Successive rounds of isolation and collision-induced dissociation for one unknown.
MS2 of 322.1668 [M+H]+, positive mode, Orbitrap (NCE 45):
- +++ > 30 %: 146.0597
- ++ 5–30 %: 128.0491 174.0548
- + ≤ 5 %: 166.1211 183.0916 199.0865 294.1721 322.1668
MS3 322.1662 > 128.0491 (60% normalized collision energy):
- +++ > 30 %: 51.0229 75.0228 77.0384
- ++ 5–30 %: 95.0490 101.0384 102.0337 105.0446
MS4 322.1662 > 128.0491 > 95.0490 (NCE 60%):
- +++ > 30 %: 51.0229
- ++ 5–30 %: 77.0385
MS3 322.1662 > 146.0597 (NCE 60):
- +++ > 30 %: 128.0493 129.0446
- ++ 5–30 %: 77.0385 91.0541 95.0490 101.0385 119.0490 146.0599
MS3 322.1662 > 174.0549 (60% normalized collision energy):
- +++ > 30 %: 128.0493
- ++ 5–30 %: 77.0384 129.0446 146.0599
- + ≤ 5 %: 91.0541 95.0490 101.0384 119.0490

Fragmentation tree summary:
C18H20N5O+ -(C9H14N4O)-> C9H6N+
FORMULA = C18H19N5O
SMILES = CC(C)c1nnc2n1CCN(C(=O)c1ccc3ccccc3n1)C2
NAME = 2-[3-(PROPAN-2-YL)-5H,6H,7H,8H-[1,2,4]TRIAZOLO[4,3-A]PYRAZINE-7-CARBONYL]QUINOLINE
